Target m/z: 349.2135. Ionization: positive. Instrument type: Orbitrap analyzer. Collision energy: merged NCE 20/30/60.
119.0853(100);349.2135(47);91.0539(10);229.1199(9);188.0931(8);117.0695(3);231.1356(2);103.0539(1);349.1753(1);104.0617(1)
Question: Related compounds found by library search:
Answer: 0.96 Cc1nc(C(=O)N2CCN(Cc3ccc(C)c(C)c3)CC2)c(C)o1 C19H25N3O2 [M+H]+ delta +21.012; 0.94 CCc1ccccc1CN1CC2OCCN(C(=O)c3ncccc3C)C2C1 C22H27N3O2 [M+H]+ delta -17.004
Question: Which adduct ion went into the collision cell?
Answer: [M+H]+
Question: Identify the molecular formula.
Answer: C20H24N6
Question: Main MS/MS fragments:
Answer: 229.1199 C11H13N6+; 188.0931 C9H10N5+; 119.0853 C9H11+; 117.0695 C9H9+; 91.0539 C7H7+
Question: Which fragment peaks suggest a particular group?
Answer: 91.0539 = benzyl/tropylium
Question: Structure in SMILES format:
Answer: Cc1ccc(C)c(CN2CCN(c3ccc(-n4cccn4)nn3)CC2)c1
Question: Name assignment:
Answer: 3-{4-[(2,5-dimethylphenyl)methyl]piperazin-1-yl}-6-(1H-pyrazol-1-yl)pyridazine
